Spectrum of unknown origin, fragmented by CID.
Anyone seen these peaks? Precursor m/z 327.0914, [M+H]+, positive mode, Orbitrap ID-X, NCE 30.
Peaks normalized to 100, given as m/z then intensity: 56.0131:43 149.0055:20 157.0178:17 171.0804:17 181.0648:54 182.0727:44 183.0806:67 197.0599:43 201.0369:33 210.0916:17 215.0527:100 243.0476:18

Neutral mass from [M+H]+: 327.0914 - 1.0073 = 326.0841 Da.
Mass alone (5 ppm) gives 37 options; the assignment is C16H14N4O2S, error +1.2 ppm, RDBE 12.
My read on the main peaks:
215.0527 C13H11OS+, loss of C3H4N4O
197.0599 C13H9O2+, loss of C3H6N4S
183.0806 C13H11O+, loss of C3H4N4OS
182.0727 C13H10O+, loss of C3H5N4OS
181.0648 C13H9O+, loss of C3H6N4OS
Interpreted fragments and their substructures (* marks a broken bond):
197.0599 *C(=O)c1ccc(Oc2ccccc2)cc1
So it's Cn1nnnc1SCC(=O)c1ccc(Oc2ccccc2)cc1, which fits C16H14N4O2S.
